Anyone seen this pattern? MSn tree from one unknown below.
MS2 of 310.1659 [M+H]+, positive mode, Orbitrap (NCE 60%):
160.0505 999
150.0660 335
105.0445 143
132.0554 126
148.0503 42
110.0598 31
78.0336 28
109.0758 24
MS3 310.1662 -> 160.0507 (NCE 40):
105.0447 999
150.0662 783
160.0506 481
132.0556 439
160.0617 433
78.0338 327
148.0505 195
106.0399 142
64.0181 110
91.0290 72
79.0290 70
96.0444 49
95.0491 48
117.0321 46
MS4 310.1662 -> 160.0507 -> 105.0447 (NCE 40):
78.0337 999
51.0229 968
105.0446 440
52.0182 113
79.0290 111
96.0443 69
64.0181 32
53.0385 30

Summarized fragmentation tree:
C17H20N5O+ -(C9H14N2)-> C8H6N3O+ -(C2HNO)-> C6H5N2+
Best-fit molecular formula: C17H19N5O
Compound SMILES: Cc1[nH]nc2ncc(C(=O)N(Cc3ccccn3)C(C)C)cc12
